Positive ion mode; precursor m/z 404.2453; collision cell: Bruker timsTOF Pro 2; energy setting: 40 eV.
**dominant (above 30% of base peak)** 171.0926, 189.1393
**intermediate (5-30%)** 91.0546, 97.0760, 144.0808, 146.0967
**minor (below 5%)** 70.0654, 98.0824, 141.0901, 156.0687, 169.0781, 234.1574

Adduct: [M+H]+
Formula: C24H29N5O
Smiles: c1ccc(CN2CCN(CC(=O)NC(C)c3ccc(-n4ccnc4)cc3)CC2)cc1
